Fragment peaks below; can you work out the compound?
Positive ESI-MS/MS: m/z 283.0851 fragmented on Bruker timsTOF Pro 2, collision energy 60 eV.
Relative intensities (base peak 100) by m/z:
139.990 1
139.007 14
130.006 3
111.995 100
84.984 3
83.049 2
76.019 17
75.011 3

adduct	[M+H]+
fragments	139.007 C6H4ClN2+; 111.995 C5H3ClN+; 76.019 C5H2N+; 75.011 C5HN+
formula	C13H15ClN2O3
rdbe	7
name	6-(5-chloropyridine-2-carbonyl)-2,9-dioxa-6-azaspiro[4.5]decane
smiles	O=C(c1ccc(Cl)cn1)N1CCOCC12CCOC2
